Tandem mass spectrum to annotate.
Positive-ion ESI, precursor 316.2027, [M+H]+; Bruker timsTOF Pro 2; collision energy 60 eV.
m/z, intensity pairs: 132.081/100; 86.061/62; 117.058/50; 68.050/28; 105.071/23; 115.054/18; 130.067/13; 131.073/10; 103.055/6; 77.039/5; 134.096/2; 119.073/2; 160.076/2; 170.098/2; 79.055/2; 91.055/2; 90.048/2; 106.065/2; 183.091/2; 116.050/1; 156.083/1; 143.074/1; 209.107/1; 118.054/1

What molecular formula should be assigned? C18H25N3O2
Substructures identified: amide; alcohol; secondary amine; tertiary amine; benzene ring; pyrrolidine
Propose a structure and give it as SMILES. C1Cc2c(CN3CCCC3)cccc2N1C(=O)C1CC(O)CN1
